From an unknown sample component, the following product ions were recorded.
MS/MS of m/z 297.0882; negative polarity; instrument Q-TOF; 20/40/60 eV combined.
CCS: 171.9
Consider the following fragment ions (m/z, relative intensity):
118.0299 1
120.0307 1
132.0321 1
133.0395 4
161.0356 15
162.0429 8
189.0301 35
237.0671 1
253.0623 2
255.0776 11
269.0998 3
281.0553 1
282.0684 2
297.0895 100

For [M-H]- the neutral molecule weighs 297.0882 + 1.0073 = 298.0955.
Filtering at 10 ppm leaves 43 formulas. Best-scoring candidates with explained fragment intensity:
C16H14N2O4 +0.4 ppm, 94%
C9H14N8O2S -1.9 ppm, 96%
C13H15FN2O5 -3.4 ppm, 96%
Fragment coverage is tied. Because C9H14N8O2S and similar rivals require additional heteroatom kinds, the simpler C16H14N2O4 is chosen (+0.4 ppm; RDBE 11).
Annotated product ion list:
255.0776 C14H11N2O3-, loss of C2H2O
189.0301 C9H5N2O3-, loss of C7H8O
162.0429 C8H6N2O2-, loss of C8H7O2
161.0356 C8H5N2O2-, loss of C8H8O2
133.0395 C7H5N2O-, loss of C9H8O3
Fragment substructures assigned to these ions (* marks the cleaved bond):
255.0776 *Nc1ccc(NC(=O)c2ccccc2OC)cc1O*
189.0301 *C(=O)Nc1ccc2c(c1)OCC(=O)N2
162.0429 *Nc1ccc2c(c1)OCC(=O)N2
161.0356 *Nc1ccc2c(c1)OCC(=O)N2
With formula C16H14N2O4, the structure that explains the spectrum is COc1ccccc1C(=O)Nc1ccc2c(c1)OCC(=O)N2.
Isomers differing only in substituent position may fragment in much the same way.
